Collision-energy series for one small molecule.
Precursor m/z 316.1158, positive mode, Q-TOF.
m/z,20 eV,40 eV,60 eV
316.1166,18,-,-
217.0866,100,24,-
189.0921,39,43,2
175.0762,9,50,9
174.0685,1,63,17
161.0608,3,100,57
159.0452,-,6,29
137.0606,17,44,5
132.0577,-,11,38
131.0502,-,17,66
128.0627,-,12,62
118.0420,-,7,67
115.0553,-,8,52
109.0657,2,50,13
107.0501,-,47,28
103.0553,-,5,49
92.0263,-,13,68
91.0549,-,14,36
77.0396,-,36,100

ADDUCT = [M+H]+
FRAGMENTS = 217.0866 C13H13O3+
FORMULA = C15H16F3NO3
SMILES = O=C(NCC(F)(F)F)C1CC12CCOc1ccc(OC)cc12
